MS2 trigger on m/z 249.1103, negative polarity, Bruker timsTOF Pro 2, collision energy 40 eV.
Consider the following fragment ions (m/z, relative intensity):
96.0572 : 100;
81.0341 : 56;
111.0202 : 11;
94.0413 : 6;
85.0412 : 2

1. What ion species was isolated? [M-H]-
2. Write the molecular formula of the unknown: C10H14N6O2
3. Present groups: urea, pyrazole
4. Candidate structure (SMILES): Cc1noc(C(C)NC(=O)Nc2ccnn2C)n1
